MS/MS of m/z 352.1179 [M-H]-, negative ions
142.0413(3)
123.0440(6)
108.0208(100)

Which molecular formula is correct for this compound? C20H19NO5
Assigned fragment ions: 123.0440 C7H7O2-; 108.0208 C6H4O2-
Anyone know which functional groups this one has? ester, amide, methoxy, benzene ring, alkyne
Elucidated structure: COC(=O)c1ccc(C(=O)NCC#CCOc2ccccc2OC)cc1
MS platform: Orbitrap ID-X
Which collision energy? 60% (normalized)
